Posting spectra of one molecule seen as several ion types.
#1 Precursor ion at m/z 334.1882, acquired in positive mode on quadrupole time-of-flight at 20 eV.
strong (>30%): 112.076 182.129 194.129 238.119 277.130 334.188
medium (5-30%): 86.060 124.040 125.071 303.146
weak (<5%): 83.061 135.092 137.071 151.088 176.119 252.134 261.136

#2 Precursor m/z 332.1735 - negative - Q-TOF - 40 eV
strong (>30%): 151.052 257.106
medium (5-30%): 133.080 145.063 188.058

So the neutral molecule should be 333.1809 from 334.1882 as [M+H]+; 333.1808 from 332.1735 as [M-H]-.
FORMULA: C16H23N5O3
FRAGMENTS: from the [M+H]+ precursor, 277.130 C13H17N4O3+, 238.119 C11H16N3O3+, 194.129 C10H16N3O+, 182.129 C9H16N3O+, 112.076 C6H10NO+
SMILES: C1(c2ccnn2C)C(CNC(=O)c2c(C)noc2C)OCCN1C
